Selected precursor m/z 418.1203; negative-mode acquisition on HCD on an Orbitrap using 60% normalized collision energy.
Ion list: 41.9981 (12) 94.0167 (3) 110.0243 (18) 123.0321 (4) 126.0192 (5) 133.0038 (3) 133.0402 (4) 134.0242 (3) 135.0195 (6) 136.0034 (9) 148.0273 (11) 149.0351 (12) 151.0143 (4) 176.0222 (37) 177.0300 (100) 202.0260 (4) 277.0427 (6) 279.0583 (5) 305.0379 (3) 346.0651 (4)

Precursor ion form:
[M-H]-
Parent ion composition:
C20H18F2N3O5-
Write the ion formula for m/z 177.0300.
C8H5N2O3-
From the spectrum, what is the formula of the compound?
C20H19F2N3O5
Class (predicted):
Pyridines and derivatives / Pyridinecarboxylic acids and derivatives
Identity:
Dolutegravir
Report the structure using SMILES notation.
CC1CCOC2Cn3cc(C(=O)NCc4ccc(F)cc4F)c(=O)c(O)c3C(=O)N12
